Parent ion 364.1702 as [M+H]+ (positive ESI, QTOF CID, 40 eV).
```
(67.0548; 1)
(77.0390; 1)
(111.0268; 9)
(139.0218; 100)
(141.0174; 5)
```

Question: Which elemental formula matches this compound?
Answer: C18H25N3O3S
Question: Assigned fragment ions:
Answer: 139.0218 C7H7OS+; 111.0268 C6H7S+
Question: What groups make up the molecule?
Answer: amide; thiophene
Question: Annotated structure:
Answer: Cc1cc(C(=O)NC(c2nc(C(C)C)no2)C2CCOCC2)c(C)s1
